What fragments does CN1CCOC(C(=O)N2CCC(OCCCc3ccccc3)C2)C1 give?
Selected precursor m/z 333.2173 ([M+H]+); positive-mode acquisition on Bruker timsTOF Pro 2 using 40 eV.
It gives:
(333.2168, 80) [C19H29N2O3+] (206.1542, 88) [C13H20NO+] (100.0758, 999) [C5H10NO+] (91.0542, 46) [C7H7+] (86.0598, 21) [C4H8NO+] (72.0808, 73) [C4H10N+] (70.0651, 237) [C4H8N+]
